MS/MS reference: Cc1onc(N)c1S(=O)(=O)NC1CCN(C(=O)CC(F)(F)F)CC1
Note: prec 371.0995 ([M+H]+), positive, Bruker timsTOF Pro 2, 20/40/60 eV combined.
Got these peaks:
371.1003 94
194.0793 100
190.0289 4
178.0277 5
161.0035 4
140.0322 15
99.0554 8
84.0809 63
